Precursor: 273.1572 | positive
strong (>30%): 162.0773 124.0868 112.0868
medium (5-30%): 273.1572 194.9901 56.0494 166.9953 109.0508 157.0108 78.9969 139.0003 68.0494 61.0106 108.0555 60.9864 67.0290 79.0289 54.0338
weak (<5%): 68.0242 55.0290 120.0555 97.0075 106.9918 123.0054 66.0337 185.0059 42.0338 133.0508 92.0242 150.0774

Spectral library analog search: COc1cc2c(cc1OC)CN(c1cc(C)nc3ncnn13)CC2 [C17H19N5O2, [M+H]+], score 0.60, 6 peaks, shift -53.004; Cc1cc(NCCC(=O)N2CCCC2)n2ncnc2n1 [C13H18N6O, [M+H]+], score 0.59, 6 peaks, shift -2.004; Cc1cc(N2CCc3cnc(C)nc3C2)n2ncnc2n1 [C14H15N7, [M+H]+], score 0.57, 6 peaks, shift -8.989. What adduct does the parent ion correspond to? [M+H]+. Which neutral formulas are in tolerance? C14H19F3N2 (-0.4 ppm), C12H16N8 (+0.5 ppm), C8H21FN4O5 (+1.2 ppm), C9H17FN8O (-3.7 ppm), C11H20F4N2O (-4.6 ppm). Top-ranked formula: C12H16N8. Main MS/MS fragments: 162.0773 C7H8N5+; 124.0868 C6H10N3+; 112.0868 C5H10N3+. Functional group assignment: pyrimidine. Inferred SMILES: n1cnn2c(NCCc3nnc(C)n3C)cc(C)nc12. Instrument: Orbitrap ID-X, MSn scans merged into one pseudo-MS2. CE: stepped or merged NCE 20/30/40/60.
